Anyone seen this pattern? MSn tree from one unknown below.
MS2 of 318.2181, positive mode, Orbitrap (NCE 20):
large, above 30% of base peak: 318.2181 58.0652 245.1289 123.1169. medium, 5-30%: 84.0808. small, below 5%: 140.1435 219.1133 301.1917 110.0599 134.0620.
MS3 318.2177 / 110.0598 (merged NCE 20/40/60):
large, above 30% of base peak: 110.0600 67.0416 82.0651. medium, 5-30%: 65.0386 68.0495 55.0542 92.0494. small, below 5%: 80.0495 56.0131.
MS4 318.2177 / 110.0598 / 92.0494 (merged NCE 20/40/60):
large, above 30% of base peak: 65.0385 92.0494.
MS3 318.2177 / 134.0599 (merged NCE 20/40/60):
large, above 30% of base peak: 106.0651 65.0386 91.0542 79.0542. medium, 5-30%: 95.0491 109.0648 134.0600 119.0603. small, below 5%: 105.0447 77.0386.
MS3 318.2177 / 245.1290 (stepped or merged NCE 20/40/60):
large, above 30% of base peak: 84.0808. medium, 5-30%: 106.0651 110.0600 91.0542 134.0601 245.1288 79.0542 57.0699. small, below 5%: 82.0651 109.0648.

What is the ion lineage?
C18H28N3O2+, minus C12H20N2O gives C6H8NO+, minus H2O gives C6H6N+
C18H28N3O2+, minus C10H20N2O gives C8H8NO+
C18H28N3O2+, minus C4H11N gives C14H17N2O2+
Adduct: [M+H]+
Formula: C18H27N3O2
Class: Amino acids, peptides, and analogues
Smiles: Cc1ccc(NC(=O)C(=O)NC2CC(C)(C)NC(C)(C)C2)cc1
